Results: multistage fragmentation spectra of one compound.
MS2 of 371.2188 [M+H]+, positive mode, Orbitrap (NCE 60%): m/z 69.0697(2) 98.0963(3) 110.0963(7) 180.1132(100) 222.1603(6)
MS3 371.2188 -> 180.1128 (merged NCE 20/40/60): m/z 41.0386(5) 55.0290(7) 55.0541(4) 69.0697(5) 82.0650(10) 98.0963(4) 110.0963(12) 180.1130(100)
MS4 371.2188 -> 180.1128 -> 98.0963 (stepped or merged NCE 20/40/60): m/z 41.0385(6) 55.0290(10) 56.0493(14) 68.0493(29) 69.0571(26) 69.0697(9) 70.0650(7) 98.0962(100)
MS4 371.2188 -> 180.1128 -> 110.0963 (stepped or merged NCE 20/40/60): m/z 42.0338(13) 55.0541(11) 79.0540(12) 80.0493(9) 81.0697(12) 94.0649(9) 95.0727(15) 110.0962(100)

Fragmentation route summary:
C19H27N6O2+ -(C10H13N3O)-> C9H14N3O+ -(C3H2N2O)-> C6H12N+
C19H27N6O2+ -(C10H13N3O)-> C9H14N3O+ -(C2H2N2O)-> C7H12N+
Question: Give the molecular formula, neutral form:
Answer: C19H26N6O2
Question: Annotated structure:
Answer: Cc1cn2nc(OCC3CCN(Cc4nc(C(C)C)no4)CC3)ccc2n1
